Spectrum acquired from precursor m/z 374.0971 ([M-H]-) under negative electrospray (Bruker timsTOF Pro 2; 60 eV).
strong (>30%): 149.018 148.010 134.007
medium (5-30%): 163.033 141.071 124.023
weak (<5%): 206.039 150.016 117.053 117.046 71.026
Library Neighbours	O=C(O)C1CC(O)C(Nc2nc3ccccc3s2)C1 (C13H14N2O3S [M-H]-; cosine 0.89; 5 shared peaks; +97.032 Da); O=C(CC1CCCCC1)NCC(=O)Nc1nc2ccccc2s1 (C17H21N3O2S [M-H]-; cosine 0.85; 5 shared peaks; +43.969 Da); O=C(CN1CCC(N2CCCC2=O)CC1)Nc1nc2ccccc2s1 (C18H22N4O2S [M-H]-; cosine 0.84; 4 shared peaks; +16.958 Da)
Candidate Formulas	C10H22N3O10P (+0.3 ppm), C21H17N3O2S (+0.6 ppm), C16H18ClN7S (+2.9 ppm), C12H16F2N7O3P (+6.3 ppm), C17H23ClFNO3S (-7.3 ppm); 122 CHNOPSFCl formulas within 10 ppm
Formula	C21H17N3O2S
Fragments	163.033 C8H7N2S-, 149.018 C7H5N2S-, 148.010 C7H4N2S-, 134.007 C7H4NS-
Smiles	O=C(Cc1cccc2ccccc12)NCC(=O)Nc1nc2ccccc2s1
